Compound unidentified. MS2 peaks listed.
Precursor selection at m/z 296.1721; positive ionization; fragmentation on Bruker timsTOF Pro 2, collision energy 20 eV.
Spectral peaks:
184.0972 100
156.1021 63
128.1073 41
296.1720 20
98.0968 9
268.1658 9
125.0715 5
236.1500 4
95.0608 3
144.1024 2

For [M+H]+ the neutral molecule weighs 296.1721 - 1.0073 = 295.1648.
12 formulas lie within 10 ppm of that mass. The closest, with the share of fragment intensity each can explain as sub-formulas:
C13H21N5O3 +1.3 ppm, 100%
C11H23F2N5S +2.0 ppm, 71%
C8H22ClN9O +4.2 ppm, 97%
C11H18FN9 -7.1 ppm, 72%
Since C13H21N5O3 explains more fragment intensity than any rival, it was chosen (+1.3 ppm, RDBE 6).
Fragment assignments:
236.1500 C11H18N5O+, loss of C2H4O2
184.0972 C9H14NO3+, loss of C4H8N4
156.1021 C8H14NO2+, loss of C5H8N4O
128.1073 C7H14NO+, loss of C6H8N4O2
125.0715 C6H9N2O+, loss of C7H13N3O2
98.0968 C6H12N+, loss of C7H10N4O3
95.0608 C5H7N2+, loss of C8H15N3O3
Suggested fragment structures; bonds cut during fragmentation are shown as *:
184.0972 *C(=O)CN1CCCCC(OC)C1=O
156.1021 *CN1CCCCC(OC)C1=O
Annotation: Cn1nncc1CNC(=O)CN1CCCCC(OC)C1=O, C13H21N5O3
